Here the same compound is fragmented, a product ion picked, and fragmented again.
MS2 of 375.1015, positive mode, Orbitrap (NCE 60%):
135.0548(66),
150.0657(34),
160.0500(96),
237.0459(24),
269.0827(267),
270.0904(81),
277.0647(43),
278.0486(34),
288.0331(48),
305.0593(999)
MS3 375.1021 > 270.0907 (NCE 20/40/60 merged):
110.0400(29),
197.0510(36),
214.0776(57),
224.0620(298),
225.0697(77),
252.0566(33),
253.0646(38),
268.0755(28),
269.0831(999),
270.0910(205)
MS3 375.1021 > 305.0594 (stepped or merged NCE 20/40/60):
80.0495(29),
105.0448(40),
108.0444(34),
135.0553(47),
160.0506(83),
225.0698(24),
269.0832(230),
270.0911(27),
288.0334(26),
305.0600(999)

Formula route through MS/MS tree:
C18H17ClFN4O2+ -(C4H6ClO)-> C14H11FN4O+
C18H17ClFN4O2+ -(CH7FO2)-> C17H10ClN4+
Ionization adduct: [M+H]+
What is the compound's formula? C18H16ClFN4O2
Suggested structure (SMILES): Nc1cc2c(Nc3ccc(F)c(Cl)c3)ncnc2cc1OC1CCOC1
